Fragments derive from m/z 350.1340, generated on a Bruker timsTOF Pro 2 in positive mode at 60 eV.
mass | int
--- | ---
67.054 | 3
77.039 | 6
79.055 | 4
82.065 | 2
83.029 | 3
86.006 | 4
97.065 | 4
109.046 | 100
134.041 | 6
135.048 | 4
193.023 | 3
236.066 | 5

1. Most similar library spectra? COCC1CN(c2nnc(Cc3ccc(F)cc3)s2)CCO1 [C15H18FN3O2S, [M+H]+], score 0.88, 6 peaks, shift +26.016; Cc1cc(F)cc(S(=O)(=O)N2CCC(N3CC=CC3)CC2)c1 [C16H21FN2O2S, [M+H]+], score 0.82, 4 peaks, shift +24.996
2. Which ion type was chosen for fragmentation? [M+H]+
3. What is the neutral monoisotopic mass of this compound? 349.1260
4. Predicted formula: C17H20FN3O2S
5. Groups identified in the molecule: benzene ring, morpholine, aryl fluoride
6. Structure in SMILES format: Fc1ccc(Cc2nnc(N3CCOC4(CCOCC4)C3)s2)cc1
